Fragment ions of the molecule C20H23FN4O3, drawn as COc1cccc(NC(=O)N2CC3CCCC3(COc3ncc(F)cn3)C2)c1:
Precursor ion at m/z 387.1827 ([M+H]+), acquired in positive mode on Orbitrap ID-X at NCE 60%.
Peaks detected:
**above 30% of base peak** 79.0540 [C6H7+]; 115.0300 [C4H4FN2O+]
**5-30%** 91.0540 [C7H7+]; 93.0696 [C7H9+]; 95.0853 [C7H11+]; 105.0696 [C8H9+]; 107.0853 [C8H11+]; 124.1118 [C8H14N+]; 141.0093; 264.1142 [C13H15FN3O2+]
**below 5%** 67.0539 [C5H7+]; 81.0696 [C6H9+]; 94.0648 [C6H8N+]; 109.0646 [C7H9O+]; 121.0645 [C8H9O+]; 122.0962 [C8H12N+]; 150.0547 [C8H8NO2+]; 150.0913 [C9H12NO+]
